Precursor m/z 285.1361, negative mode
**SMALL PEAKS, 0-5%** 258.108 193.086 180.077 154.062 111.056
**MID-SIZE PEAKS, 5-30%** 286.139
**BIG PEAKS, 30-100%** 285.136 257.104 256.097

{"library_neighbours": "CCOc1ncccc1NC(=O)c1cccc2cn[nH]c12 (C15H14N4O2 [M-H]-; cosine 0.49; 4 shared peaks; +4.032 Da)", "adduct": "[M-H]-", "formula": "C15H18N4O2", "precursor_ion": "C15H17N4O2-", "name": "5-ethoxy-N-{[(1R,2R)-2-(pyridin-3-yl)cyclopropyl]methyl}-1H-pyrazole-3-carboxamide", "smiles": "CCOc1cc(C(=O)NCC2CC2c2cccnc2)n[nH]1", "instrument": "Bruker timsTOF Pro 2", "collision_energy": "20 eV", "ccs": "174.1"}
